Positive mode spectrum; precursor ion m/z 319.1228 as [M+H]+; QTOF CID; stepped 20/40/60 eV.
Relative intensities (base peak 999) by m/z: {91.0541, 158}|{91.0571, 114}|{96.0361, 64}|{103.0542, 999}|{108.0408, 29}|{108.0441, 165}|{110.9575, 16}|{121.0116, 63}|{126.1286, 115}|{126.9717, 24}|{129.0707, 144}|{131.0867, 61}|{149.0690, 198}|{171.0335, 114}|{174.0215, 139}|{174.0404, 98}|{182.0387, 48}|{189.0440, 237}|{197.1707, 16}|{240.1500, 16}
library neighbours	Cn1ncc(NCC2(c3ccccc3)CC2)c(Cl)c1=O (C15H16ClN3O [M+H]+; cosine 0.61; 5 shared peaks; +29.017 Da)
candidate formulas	C15H18N4O2S (+1.5 ppm), C20H15FN2O (-4.1 ppm), C7H17ClF2N8O2 (+7.6 ppm); 60 CHNOPSFCl formulas within 10 ppm
formula	C15H18N4O2S
groups	amide, benzene ring
smiles	c1ccccc1C1(NC(=O)Cn2cnnc2S(C)=O)CCC1
name	2-(3-methanesulfinyl-4H-1,2,4-triazol-4-yl)-N-(1-phenylcyclobutyl)acetamide
